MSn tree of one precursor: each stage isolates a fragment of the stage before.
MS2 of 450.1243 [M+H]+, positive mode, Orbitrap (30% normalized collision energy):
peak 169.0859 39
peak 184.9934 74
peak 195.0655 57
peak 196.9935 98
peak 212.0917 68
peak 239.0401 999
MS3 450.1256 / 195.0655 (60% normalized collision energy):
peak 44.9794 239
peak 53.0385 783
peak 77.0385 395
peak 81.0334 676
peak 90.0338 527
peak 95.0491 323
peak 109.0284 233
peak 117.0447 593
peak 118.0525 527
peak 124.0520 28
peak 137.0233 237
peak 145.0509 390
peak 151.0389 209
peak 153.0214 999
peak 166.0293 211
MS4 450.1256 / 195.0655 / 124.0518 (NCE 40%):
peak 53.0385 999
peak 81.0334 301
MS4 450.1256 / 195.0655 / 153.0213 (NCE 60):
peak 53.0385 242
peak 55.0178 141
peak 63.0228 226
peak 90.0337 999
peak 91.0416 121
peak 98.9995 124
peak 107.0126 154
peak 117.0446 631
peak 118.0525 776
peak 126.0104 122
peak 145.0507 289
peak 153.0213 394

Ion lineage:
C21H25ClN3O4S+, minus C11H14ClN3S gives C10H11O4+, minus C3H3O2 gives C7H8O2+
1. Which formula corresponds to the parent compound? C21H24ClN3O4S
2. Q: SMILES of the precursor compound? COc1cc(C(=O)NC(=S)Nc2cccc(Cl)c2N2CCCC2)cc(OC)c1OC
